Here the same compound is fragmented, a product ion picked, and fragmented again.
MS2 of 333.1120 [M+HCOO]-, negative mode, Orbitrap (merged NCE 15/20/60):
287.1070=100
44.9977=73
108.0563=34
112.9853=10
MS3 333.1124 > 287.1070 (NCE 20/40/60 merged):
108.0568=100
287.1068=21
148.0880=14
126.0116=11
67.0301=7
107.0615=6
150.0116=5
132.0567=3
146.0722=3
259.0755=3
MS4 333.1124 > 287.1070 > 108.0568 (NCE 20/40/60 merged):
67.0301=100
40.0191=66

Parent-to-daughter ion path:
C16H18ClN4O2- -(CH2O2)-> C15H16ClN4- -(C10H10ClN)-> C5H6N3-
- What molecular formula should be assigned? C15H17ClN4
- SMILES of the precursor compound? c1(C)nccc(NC2CCN(c3ccc(Cl)cc3)C2)n1
